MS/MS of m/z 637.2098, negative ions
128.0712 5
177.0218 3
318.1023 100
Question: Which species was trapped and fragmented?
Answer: [2M-H]-
Question: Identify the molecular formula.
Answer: C16H18ClN3O2
Question: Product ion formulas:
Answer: 318.1023 C16H17ClN3O2-, 177.0218 C9H6ClN2-, 128.0712 C6H10NO2-
Question: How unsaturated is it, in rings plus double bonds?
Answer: 9
Question: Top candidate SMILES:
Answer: CC1(C(=O)O)CCN(Cc2c[nH]nc2-c2cccc(Cl)c2)C1
Question: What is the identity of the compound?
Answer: 1-{[3-(3-chlorophenyl)-1H-pyrazol-4-yl]methyl}-3-methylpyrrolidine-3-carboxylic acid
Question: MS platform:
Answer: Bruker timsTOF Pro 2
Question: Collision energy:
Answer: 20 eV
Question: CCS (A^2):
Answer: 254.2
